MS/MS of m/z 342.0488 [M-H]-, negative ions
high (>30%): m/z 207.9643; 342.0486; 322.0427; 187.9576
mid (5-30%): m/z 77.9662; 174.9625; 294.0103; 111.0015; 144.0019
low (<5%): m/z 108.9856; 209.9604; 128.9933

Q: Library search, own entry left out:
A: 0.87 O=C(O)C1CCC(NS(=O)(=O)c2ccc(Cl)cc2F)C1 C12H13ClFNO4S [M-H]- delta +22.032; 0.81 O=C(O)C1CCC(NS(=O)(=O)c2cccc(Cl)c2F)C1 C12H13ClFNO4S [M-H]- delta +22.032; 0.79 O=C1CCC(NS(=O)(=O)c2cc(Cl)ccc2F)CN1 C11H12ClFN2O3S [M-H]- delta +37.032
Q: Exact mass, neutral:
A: 343.0558
Q: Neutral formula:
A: C14H15ClFN3O2S
Q: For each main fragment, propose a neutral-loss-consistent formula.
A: 322.0427 C14H13ClN3O2S-; 294.0103 C12H9ClN3O2S-; 207.9643 C6H4ClFNO2S-; 187.9576 C6H3ClNO2S-; 174.9625 C6H4ClO2S-; 108.9856 C6H2Cl-; 77.9662 NO2S-
Q: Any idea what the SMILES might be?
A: O=S(=O)(NCc1cnn2c1CCCC2)c1ccc(Cl)cc1F
Q: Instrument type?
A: Bruker timsTOF Pro 2
Q: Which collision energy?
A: stepped 20/40/60 eV
Q: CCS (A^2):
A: 174.1
